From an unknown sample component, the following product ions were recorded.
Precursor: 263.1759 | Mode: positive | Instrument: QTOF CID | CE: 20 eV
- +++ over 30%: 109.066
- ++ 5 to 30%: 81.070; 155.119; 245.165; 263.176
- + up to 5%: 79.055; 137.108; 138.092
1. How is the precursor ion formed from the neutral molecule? [M+H]+
2. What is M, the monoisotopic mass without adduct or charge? 262.1681
3. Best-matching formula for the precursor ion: C15H23N2O2+
4. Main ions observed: 245.165 C15H21N2O+; 155.119 C8H15N2O+; 138.092 C8H12NO+; 109.066 C7H9O+; 81.070 C6H9+
5. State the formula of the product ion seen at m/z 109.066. C7H9O+
6. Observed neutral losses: H2O (water) to 245.165
7. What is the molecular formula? C15H22N2O2
8. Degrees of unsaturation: 6
9. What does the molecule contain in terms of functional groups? amide; lactam
10. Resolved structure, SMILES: O=C1CCC(NC(=O)C2C3CCCC32)C2(CCC2)N1
